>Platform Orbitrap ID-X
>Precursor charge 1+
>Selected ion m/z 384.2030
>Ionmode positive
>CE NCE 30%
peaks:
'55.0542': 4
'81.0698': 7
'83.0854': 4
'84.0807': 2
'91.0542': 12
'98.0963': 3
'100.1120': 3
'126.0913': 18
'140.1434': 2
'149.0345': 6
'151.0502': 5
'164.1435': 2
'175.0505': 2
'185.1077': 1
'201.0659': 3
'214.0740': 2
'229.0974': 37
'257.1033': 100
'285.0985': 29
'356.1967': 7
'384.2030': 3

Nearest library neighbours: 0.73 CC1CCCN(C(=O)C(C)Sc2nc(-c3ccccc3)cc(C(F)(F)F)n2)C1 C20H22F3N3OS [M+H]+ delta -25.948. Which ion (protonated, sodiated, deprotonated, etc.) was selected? [M+H]+. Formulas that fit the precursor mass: C20H25N5O3 (0.0 ppm), C12H27ClFN9O2 (-0.8 ppm), C20H33NO2S2 (+1.2 ppm); 26 CHNOPSFCl formulas within 5 ppm. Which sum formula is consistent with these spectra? C20H25N5O3. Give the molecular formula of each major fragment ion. 285.0985 C14H13N4O3+, 257.1033 C13H13N4O2+, 126.0913 C7H12NO+, 83.0854 C6H11+, 81.0698 C6H9+. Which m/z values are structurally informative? 84.0807 = tetrahydropyridinium (piperidine type). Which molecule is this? 5-{4-[2-cyclopropyl-3-(3-methylpiperidin-1-yl)-3-oxopropyl]-1H-1,2,3-triazol-1-yl}pyridine-3-carboxylic acid. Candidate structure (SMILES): CC1CCCN(C(=O)C(Cc2cn(-c3cncc(C(=O)O)c3)nn2)C2CC2)C1.
